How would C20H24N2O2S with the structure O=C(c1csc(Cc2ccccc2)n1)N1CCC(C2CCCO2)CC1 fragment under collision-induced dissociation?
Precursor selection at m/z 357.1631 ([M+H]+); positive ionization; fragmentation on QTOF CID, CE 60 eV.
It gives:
91.0549 52 C7H7+
123.0272 8
130.0660 4
134.0193 100
147.0275 7
173.0303 10 C10H7NS+
174.0378 12 C10H8NS+
202.0331 69 C11H8NOS+
220.0438 5 C11H10NO2S+
